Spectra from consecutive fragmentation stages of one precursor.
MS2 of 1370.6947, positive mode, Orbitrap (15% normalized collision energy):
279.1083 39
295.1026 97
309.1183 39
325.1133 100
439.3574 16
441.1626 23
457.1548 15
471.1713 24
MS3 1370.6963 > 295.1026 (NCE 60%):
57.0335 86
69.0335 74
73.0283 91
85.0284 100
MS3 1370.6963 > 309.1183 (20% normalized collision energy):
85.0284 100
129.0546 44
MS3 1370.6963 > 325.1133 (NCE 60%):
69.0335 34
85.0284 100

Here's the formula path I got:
C64H108NO30+ -(C53H89NO21)-> C11H19O9+
C64H108NO30+ -(C52H87NO21)-> C12H21O9+
C64H108NO30+ -(C52H87NO20)-> C12H21O10+
In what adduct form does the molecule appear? [M+NH4]+
Suggest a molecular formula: C64H104O30
Any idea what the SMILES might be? CC1OC(OC2CCC3(C)C(CCC4(C)C3CC=C3C5CC(C)(C)CCC5(C(=O)OC5OC(CO)C(OC6OCC(OC7OCC(O)C(O)C7O)C(O)C6O)C(O)C5O)CCC34C)C2(C)C)C(O)C(O)C1OC1OC(CO)C(O)C(OC2OC(CO)C(O)C(O)C2O)C1O
